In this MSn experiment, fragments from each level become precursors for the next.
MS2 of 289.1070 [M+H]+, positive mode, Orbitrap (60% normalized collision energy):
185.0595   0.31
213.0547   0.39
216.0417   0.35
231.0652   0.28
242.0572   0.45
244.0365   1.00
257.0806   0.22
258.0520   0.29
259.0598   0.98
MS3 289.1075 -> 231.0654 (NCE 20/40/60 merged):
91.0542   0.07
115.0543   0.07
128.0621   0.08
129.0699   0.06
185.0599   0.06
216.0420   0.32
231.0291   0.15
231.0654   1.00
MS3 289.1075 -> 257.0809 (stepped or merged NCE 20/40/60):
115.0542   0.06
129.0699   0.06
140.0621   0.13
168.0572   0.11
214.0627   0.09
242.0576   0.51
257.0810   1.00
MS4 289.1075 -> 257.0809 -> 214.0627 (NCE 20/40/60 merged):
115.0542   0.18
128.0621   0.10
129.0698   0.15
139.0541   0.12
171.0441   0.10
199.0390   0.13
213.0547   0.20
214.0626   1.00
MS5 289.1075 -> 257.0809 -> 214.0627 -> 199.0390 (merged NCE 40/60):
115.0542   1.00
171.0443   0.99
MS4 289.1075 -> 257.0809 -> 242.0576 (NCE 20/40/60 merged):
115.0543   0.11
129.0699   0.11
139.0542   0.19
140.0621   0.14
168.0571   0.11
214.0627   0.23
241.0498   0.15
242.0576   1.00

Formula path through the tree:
C16H17O5+ -(C3H6O)-> C13H11O4+
C16H17O5+ -(CH4O)-> C15H13O4+ -(C2H3O)-> C13H10O3+ -(CH3)-> C12H7O3+
C16H17O5+ -(CH4O)-> C15H13O4+ -(CH3)-> C14H10O4+
Question: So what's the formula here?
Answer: C16H16O5
Question: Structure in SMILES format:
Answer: COc1c2c(c(OC)c3oc(=O)ccc13)OC(C)(C)C=C2
Question: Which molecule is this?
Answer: Racemosin
